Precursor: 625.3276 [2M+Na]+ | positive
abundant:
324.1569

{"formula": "C18H23NO3", "precursor_ion": "C36H46N2NaO6+", "rdbe": "8", "instrument": "Bruker timsTOF Pro 2", "collision_energy": "20/40/60 eV combined"}
